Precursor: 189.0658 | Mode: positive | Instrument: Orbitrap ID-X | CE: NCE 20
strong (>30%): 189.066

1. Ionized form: [M+H]+
2. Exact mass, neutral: 188.0586
3. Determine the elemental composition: C10H8N2O2
4. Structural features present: carboxylic acid, benzene ring, imidazole
5. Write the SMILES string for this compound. O=C(O)c1cnc(-c2ccccc2)[nH]1
